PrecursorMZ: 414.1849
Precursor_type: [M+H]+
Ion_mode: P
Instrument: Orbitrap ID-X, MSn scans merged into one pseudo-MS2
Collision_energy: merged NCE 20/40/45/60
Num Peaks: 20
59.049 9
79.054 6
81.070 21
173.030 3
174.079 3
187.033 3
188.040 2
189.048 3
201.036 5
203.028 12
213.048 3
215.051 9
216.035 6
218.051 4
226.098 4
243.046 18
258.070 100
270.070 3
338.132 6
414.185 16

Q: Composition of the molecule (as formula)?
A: C22H27N3O3S
Q: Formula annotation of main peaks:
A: 338.132 C19H20N3OS+; 258.070 C13H12N3OS+; 81.070 C6H9+; 79.054 C6H7+; 59.049 C3H7O+
Q: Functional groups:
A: methoxy; benzene ring; pyridine; thiazole
Q: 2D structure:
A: COCCOC1CCC(Nc2cc(=O)n(C)c3ccc(-c4cncs4)cc23)CC1
Q: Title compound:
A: CD38 inhibitor 1
